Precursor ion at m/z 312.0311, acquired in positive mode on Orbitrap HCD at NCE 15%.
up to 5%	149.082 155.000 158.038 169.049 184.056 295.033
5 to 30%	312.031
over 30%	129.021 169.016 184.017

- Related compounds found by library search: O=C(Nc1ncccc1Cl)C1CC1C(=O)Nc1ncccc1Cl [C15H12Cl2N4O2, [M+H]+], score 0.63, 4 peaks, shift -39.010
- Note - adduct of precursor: [M+H]+
- Formula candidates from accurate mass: C9H6FN7O3S (+0.4 ppm), C10H12Cl2FN3O3 (-0.5 ppm), C11H10ClN5O2S (-1.8 ppm); 37 CHNOPSFCl formulas within 5 ppm
- Deduce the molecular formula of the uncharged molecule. C11H10ClN5O2S
- RDBE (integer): 9
- Present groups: amide, thioether, pyridine, aryl chloride
- Assigned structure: c1cc(NC(=O)CSc2nc(=O)c(C)n[nH]2)ncc1Cl
